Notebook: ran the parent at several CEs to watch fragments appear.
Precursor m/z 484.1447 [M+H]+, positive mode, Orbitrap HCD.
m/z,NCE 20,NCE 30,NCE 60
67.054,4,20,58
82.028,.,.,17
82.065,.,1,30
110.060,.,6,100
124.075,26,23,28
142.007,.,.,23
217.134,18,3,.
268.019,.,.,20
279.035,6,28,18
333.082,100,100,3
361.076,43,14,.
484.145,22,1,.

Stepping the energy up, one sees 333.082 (C15H14FN4O2S+) lose its lead to 110.060 (C6H8NO+).
1. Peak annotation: 361.076 C16H14FN4O3S+, 333.082 C15H14FN4O2S+, 279.035 C11H8FN4O2S+, 217.134 C13H17N2O+, 142.007 C4H4N3OS+, 124.075 C7H10NO+, 110.060 C6H8NO+, 82.065 C5H8N+
2. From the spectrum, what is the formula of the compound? C23H22FN5O4S
3. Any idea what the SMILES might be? COc1ccc(NC(=O)C2CCN(C(=O)c3nnc(C(=O)Nc4ccc(F)cc4)s3)CC2)cc1
4. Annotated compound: 1-{5-[(4-FLUOROPHENYL)CARBAMOYL]-1,3,4-THIADIAZOLE-2-CARBONYL}-N-(4-METHOXYPHENYL)PIPERIDINE-4-CARBOXAMIDE
